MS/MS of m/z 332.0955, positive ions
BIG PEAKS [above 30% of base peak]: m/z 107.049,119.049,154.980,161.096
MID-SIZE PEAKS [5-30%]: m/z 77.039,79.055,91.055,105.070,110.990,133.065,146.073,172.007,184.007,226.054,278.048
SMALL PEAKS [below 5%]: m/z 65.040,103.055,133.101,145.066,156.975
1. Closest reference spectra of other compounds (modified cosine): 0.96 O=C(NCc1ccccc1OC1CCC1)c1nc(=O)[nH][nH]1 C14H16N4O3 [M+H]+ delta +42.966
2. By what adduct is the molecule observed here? [M+H]+
3. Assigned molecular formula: C17H17NO4S
4. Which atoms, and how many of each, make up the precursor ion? C17H18NO4S+
5. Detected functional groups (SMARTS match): carboxylic acid, amide, benzene ring, thiophene
6. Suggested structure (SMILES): O=C(O)c1ccc(C(=O)NCc2ccccc2OC2CCC2)s1
7. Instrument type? Bruker timsTOF Pro 2
8. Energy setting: 20/40/60 eV combined
9. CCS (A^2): 179.0
